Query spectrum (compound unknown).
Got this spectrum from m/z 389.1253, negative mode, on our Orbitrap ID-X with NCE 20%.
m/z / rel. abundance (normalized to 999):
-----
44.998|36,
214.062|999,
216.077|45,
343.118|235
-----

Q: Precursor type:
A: [M+HCOO]-
Q: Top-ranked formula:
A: C20H16N4O2
Q: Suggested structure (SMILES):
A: O=C1NCc2nc3ccccc3c(=O)n2C1Cc1c[nH]c2ccccc12
Q: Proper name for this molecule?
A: Glyantrypine
